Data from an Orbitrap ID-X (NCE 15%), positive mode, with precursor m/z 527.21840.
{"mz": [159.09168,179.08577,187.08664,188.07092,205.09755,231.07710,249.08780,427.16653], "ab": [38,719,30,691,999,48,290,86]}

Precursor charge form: [M+H]+. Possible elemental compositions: C24H35F4O6P (+0.7 ppm), C31H30N2O6 (+1.4 ppm), C26H31ClN6O4 (+3.0 ppm), C24H39Cl2F2N2O2P (+3.2 ppm); 203 CHNOPSFCl formulas within 5 ppm. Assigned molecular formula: C31H30N2O6. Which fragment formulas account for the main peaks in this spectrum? 427.16653 C26H23N2O4+, 249.08780 C12H13N2O4+, 205.09755 C11H13N2O2+, 188.07092 C11H10NO2+, 179.08577 C14H11+. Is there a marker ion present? 159.09168 = tryptophan immonium. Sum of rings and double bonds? 18. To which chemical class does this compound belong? Fluorenes. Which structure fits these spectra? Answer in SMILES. CC(C)(C)OC(=O)n1cc(CC(NC(=O)OCC2c3ccccc3-c3ccccc32)C(=O)O)c2ccccc21. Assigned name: Fmoc-D-Trp(Boc)-OH.
